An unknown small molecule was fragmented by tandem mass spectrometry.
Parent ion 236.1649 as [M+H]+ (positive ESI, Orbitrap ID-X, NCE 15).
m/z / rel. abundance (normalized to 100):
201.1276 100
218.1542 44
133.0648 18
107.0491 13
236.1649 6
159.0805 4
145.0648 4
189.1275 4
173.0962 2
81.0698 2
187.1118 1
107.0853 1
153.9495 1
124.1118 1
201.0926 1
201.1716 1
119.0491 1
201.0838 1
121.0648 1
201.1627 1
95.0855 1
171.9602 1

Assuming [M+H]+, what neutral mass results? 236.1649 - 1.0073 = 235.1576 Da.
Even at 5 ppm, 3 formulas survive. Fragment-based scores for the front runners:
C7H21N7S -1.2 ppm, 1%
C14H21NO2 +1.7 ppm, 42%
C11H22FNO3 -3.2 ppm, 0%
With C14H21NO2, the peak at m/z 218.1542 becomes C14H20NO+; with C7H21N7S it stays unassigned.
Most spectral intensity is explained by C14H21NO2; it sits at +1.7 ppm with RDBE 5.
Fragment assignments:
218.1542 C14H20NO+, loss of water (H2O)
201.1276 C14H17O+, loss of H5NO
189.1275 C13H17O+, loss of CH5NO
159.0805 C11H11O+, loss of C3H11NO
145.0648 C10H9O+, loss of C4H13NO
133.0648 C9H9O+, loss of C5H13NO
107.0491 C7H7O+, loss of C7H15NO
Substructures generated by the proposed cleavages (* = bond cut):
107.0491 *C(*)c1ccc(O)cc1
The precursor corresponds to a C14H21NO2 species with structure NCC(c1ccc(O)cc1)C1(O)CCCCC1.
Which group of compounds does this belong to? Organooxygen compounds / Alcohols and polyols
